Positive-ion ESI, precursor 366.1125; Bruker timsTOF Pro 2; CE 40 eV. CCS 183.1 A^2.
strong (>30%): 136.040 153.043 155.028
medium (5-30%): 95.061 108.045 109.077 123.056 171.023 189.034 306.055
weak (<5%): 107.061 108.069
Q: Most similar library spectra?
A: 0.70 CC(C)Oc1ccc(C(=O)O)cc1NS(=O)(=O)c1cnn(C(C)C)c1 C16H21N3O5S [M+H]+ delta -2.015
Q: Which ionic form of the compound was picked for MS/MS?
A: [M+H]+
Q: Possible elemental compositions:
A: C16H16F5NO3 (+0.5 ppm), C16H19N3O5S (+1.9 ppm), C12H23F3NO4PS (+4.0 ppm), C17H12FN7O2 (+4.3 ppm), C20H19N3S2 (+8.7 ppm); 110 CHNOPSFCl formulas within 10 ppm
Q: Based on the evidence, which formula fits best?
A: C16H19N3O5S
Q: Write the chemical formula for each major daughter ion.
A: 306.055 C13H12N3O4S+, 155.028 C6H7N2OS+, 136.040 C7H6NO2+
Q: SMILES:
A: CC(C)Oc1ccc(C(=O)O)cc1NS(=O)(=O)c1cnc2n1CCC2
